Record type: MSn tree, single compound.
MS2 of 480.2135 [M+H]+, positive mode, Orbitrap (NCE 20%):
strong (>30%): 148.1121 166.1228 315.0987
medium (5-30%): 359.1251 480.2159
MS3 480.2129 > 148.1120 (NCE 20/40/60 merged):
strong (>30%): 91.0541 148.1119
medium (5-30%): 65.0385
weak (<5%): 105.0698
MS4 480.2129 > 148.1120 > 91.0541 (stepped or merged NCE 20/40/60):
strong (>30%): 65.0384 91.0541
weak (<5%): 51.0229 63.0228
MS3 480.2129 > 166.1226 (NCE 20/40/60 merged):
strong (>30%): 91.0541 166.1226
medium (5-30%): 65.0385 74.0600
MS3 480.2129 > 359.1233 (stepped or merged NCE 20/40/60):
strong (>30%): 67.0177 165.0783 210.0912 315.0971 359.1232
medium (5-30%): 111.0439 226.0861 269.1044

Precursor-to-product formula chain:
C26H30N3O6+ -(C16H16N2O6)-> C10H14N+ -(C3H7N)-> C7H7+
C26H30N3O6+ -(C16H14N2O5)-> C10H16NO+
C26H30N3O6+ -(C8H11N)-> C18H19N2O6+
1. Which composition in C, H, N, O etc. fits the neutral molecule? C26H29N3O6
2. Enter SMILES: COC(=O)C1=C(C)NC(C)=C(C(=O)OCCN(C)Cc2ccccc2)C1c1cccc([N+](=O)[O-])c1
3. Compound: Nicardipine
